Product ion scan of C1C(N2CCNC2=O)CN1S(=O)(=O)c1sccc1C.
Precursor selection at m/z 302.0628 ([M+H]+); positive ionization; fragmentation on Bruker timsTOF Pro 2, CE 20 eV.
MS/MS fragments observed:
87.055:0.06 99.056:0.42 113.072:0.28 125.071:0.21 141.090:0.06 152.054:0.05 160.973:0.10 204.044:0.02 216.015:0.04 302.063:1.00
Ion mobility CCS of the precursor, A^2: 160.7
